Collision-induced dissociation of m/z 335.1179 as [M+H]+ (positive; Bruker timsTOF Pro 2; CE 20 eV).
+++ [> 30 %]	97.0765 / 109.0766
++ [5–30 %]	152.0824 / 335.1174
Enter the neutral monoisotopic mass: 334.1100
Formula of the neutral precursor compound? C15H18N4O3S
Determine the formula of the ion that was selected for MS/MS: C15H19N4O3S+
Note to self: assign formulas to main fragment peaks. 152.0824 C7H10N3O+; 109.0766 C6H9N2+; 97.0765 C5H9N2+
Please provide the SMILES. Cc1c(CNC(=O)NC2CS(=O)(=O)c3ccccc32)cnn1C
